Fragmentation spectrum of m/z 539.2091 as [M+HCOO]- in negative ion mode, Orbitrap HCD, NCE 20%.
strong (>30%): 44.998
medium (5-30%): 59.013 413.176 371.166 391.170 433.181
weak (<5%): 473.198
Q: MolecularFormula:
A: C26H32F2O7
Q: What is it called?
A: Diflorasone diacetate
Q: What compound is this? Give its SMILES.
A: CC(=O)OCC(=O)C1(OC(C)=O)C(C)CC2C3CC(F)C4=CC(=O)C=CC4(C)C3(F)C(O)CC21C
